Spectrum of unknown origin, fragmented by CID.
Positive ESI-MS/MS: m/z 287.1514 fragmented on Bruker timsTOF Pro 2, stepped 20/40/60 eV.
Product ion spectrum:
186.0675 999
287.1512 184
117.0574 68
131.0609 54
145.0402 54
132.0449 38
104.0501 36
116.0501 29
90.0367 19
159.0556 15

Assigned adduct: [M+H]+. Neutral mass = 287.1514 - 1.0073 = 286.1441 Da.
The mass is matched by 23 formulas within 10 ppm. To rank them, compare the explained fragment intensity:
C15H18N4O2 +4.0 ppm, 99%
C8H15FN10O +9.4 ppm, 94%
C10H19ClN8 +7.0 ppm, 92%
C13H23N2O3P -1.8 ppm, 84%
Of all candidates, C15H18N4O2 explains the product ions best (+4.0 ppm, RDBE 9).
Interpreting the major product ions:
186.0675 C10H8N3O+, loss of C5H11NO
145.0402 C8H5N2O+, loss of C7H14N2O
132.0449 C8H6NO+, loss of C7H13N3O
131.0609 C8H7N2+, loss of C7H12N2O2
104.0501 C7H6N+, loss of C8H13N3O2
Spectrum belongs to N'-[3-(1H-imidazol-1-yl)phenyl]-N-methyl-N-(propan-2-yl)ethanediamide (C15H18N4O2); structure given as CC(C)N(C)C(=O)C(=O)Nc1cccc(-n2ccnc2)c1.
